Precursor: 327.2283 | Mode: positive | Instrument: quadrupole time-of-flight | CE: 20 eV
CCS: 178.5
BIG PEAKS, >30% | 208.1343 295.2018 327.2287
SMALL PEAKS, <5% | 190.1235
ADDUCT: [M+H]+
NEUTRAL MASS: 326.2206
FORMULA: C17H30N2O4
NEUTRAL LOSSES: CH4O (methanol) to 295.2018
SMILES: COCC(COC)NC(=O)N1CC2(CCOCC2)C2CCCC21
